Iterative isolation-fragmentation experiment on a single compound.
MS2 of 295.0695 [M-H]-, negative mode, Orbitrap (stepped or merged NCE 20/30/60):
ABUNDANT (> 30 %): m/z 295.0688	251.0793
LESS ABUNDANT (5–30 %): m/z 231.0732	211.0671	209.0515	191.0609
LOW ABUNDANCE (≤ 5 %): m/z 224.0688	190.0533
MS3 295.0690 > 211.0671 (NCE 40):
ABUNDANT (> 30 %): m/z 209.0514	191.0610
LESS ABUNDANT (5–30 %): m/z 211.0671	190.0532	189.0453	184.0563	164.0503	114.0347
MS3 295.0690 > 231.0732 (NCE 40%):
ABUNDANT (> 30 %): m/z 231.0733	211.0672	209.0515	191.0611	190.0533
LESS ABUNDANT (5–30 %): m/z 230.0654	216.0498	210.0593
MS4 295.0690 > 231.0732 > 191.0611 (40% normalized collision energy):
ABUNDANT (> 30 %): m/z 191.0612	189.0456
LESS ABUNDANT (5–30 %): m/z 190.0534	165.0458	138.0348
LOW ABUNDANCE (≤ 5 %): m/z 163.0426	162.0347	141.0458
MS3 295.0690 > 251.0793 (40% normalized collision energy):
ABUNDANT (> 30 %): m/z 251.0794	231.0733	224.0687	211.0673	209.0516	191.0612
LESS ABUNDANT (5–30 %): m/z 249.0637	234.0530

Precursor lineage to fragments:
C14H10F3N2O2- -(CH2F2O2)-> C13H8FN2-
C14H10F3N2O2- -(CHFO2)-> C13H9F2N2- -(F2H2)-> C13H7N2-
C14H10F3N2O2- -(CO2)-> C13H10F3N2-
FORMULA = C14H11F3N2O2
NAME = Flunixin
SMILES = Cc1c(Nc2ncccc2C(=O)O)cccc1C(F)(F)F
